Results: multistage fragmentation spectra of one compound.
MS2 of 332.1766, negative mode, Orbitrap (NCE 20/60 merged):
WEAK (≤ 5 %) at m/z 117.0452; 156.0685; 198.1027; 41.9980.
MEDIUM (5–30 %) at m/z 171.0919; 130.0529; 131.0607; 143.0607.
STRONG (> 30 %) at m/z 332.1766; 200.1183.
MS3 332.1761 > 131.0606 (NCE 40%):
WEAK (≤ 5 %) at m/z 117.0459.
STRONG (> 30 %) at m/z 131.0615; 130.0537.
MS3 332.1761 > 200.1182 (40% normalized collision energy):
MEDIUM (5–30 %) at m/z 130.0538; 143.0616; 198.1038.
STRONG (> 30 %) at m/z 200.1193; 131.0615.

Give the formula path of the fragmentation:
C21H22N3O- -(C13H15NO)-> C8H7N2-
C21H22N3O- -(C9H8O)-> C12H14N3-
Which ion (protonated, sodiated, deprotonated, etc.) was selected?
[M-H]-
Which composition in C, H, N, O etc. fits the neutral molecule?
C21H23N3O
Resolved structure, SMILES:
Cc1ccc(C(=O)N2CCCC(c3nc4ccccc4[nH]3)C2)cc1C
